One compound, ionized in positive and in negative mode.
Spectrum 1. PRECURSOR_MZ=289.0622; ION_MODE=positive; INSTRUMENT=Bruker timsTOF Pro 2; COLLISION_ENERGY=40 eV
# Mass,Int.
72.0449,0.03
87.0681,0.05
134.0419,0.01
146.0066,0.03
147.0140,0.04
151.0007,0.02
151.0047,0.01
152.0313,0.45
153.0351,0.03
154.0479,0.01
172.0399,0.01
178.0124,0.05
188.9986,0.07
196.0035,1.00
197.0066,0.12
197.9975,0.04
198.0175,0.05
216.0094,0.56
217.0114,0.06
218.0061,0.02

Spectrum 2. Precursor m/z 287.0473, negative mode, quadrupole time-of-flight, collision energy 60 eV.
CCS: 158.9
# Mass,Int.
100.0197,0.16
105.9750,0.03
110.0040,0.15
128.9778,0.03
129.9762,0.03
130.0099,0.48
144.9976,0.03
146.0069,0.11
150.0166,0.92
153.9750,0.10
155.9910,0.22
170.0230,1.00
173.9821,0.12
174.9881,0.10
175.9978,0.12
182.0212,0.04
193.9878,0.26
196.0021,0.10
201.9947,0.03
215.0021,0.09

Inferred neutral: 288.0549 from 289.0622 as [M+H]+, 288.0546 from 287.0473 as [M-H]-
State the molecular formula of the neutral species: C12H11F3N2OS. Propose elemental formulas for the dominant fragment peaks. from the [M-H]- precursor, 193.9878 C9H2F2NS-, 170.0230 C8H3F3N-, 155.9910 C9H2NS-, 150.0166 C8H2F2N-, 130.0099 C8HFN-. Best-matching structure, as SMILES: CCNC(=O)CSc1ccc(C#N)c(C(F)(F)F)c1.
